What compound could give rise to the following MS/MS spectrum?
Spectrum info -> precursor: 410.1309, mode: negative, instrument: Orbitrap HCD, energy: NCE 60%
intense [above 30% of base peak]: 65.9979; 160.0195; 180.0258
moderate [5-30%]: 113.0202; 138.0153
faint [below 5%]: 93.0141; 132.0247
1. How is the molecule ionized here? [M-H]-
2. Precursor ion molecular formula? C22H18F2N3O3-
3. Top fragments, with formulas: 132.0247 C8H3FN-, 113.0202 C6H3F2-, 93.0141 C6H2F-, 65.9979 C3NO-
4. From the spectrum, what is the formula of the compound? C22H19F2N3O3
5. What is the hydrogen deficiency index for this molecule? 14
6. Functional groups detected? amide, lactam, benzene ring, aryl fluoride
7. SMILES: Cc1ccc(N2CC(C(=O)NCc3cc(-c4ccc(F)cc4F)on3)CC2=O)cc1
